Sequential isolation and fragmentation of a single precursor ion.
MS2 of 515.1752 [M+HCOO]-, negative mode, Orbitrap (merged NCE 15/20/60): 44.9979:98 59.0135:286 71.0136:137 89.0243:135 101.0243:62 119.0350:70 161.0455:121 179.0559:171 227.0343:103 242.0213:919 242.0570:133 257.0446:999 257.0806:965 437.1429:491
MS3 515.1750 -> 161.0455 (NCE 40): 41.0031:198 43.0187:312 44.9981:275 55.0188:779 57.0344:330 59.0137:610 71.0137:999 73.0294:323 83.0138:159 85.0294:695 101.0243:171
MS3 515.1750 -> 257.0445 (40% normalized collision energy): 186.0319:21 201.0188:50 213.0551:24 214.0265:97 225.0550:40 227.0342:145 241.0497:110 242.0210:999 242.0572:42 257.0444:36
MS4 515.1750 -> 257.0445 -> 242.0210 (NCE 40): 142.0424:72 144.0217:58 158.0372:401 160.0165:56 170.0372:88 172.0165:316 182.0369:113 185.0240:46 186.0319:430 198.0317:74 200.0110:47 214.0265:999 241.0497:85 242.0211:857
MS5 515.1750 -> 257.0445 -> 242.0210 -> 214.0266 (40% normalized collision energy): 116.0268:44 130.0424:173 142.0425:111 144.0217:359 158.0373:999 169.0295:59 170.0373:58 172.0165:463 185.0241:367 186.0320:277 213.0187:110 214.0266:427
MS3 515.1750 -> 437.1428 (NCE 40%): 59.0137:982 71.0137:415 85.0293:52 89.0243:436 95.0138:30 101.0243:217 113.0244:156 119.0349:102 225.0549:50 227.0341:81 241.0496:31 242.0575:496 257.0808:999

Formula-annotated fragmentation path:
C23H31O13- -(C17H22O8)-> C6H9O5-
C23H31O13- -(C2H6O3)-> C21H25O10-
Question: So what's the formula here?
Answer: C22H30O11
Question: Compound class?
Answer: Lipids and lipid-like molecules > Fatty Acyls > Fatty acyl glycosides
Question: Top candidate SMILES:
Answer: COc1cc2oc(=O)ccc2c(OC)c1CC(O)C(C)(C)OC1OC(CO)C(O)C(O)C1O
